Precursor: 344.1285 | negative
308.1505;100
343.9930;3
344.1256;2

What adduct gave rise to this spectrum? [M+Cl]-
Monoisotopic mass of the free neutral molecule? 309.1590
Formula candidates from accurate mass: C17H19N5O (+0.4 ppm), C9H23N7O3S (+2.6 ppm), C14H20FN5O2 (-3.2 ppm), C12H19F4N5 (+4.7 ppm); 11 CHNOPSFCl formulas within 5 ppm
Top-ranked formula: C17H19N5O
Major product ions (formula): 308.1505 C17H18N5O-
Top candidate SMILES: c1ccc(Oc2nc(NC3CCCCC3)c3[nH]cnc3n2)cc1
Instrument: Orbitrap ID-X
Energy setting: NCE 15
